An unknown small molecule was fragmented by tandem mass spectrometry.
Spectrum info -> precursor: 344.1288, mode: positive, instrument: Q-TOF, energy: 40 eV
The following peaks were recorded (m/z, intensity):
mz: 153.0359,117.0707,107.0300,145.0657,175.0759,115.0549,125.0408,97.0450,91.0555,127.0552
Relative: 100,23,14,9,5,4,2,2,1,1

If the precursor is [M+H]+, then M = 344.1288 - 1.0073 = 343.1215 Da.
Formula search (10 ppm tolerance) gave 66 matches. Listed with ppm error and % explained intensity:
C9H16F3N7O4 -0.2 ppm, 100%
C19H18FNO4 -1.3 ppm, 100%
C12H15F2N7O3 +3.1 ppm, 100%
C16H19F2NO5 -4.7 ppm, 100%
Explained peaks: C19H18FNO4 ties C9H16F3N7O4. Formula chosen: C19H18FNO4 (-1.3 ppm, RDBE 11).
Given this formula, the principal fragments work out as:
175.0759 C11H11O2+, loss of C8H8FNO2
153.0359 C8H6FO2+, loss of C11H13NO2
107.0300 C7H4F+, loss of C12H15NO4
The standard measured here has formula C19H18FNO4 and structure O=C(c1ccc(CO)c(F)c1)N1CCCC1c1ccc2c(c1)OCO2.
